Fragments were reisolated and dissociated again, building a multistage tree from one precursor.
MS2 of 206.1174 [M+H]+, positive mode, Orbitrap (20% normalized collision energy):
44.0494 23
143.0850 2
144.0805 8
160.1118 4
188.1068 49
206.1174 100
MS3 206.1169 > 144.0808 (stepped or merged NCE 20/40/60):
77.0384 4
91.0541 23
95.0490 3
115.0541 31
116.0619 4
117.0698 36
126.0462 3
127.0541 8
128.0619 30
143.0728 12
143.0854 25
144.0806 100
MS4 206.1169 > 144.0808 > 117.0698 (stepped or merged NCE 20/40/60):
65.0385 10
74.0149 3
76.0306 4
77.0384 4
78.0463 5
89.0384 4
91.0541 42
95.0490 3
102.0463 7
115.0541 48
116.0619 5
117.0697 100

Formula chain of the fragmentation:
C12H16NO2+ -(C2H6O2)-> C10H10N+ -(CHN)-> C9H9+
1. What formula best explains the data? C12H15NO2
2. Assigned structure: c1(C2CNCC(C(=O)O)C2)ccccc1
